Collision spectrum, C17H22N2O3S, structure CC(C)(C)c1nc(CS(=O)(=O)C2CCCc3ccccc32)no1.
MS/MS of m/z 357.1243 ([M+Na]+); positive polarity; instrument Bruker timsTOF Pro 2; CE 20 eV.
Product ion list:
131.086 = 10
163.085 = 100
227.046 = 18
293.163 = 2
357.124 = 3
CCS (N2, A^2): 187.9
